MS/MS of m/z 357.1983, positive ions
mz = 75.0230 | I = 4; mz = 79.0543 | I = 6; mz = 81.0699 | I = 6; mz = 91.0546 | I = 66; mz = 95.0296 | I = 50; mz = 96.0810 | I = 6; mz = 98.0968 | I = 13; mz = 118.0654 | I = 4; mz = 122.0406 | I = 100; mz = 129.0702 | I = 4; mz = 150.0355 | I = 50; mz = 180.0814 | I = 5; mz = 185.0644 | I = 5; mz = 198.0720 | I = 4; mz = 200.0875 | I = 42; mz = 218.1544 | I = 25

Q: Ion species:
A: [M+H]+
Q: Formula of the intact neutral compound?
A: C21H25FN2O2
Q: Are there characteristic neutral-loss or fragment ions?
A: 91.0546 = benzyl/tropylium
Q: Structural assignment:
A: c1ccc(C(C(=O)Nc2ccc(F)cc2)N2CCC(COC)CC2)cc1
Q: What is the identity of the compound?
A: N-(4-fluorophenyl)-2-[4-(methoxymethyl)piperidin-1-yl]-2-phenylacetamide
Q: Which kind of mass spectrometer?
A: Bruker timsTOF Pro 2
Q: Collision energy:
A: 60 eV
Q: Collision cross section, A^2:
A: 190.0
